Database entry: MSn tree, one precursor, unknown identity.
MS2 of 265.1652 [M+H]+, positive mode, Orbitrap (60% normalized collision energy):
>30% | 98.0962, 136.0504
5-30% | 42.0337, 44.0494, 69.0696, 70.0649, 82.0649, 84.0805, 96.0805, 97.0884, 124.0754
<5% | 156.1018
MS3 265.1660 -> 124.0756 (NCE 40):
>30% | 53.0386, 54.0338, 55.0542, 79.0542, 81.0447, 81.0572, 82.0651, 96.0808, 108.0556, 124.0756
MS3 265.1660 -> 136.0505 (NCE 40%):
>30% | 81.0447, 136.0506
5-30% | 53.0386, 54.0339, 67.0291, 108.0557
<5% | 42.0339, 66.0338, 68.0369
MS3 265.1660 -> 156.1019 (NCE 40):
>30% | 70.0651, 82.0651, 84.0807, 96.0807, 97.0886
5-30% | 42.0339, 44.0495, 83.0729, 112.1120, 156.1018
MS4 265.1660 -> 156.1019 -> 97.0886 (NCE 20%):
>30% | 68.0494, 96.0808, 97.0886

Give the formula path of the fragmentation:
C13H21N4O2+ -(C6H11N3O)-> C7H10NO+
C13H21N4O2+ -(C7H15NO)-> C6H6N3O+
C13H21N4O2+ -(C5H7N3)-> C8H14NO2+ -(C2H3O2)-> C6H11N+
Q: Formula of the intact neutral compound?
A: C13H20N4O2
Q: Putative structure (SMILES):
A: COC1(C)CCCN(C(=O)Nc2ccnnc2C)C1
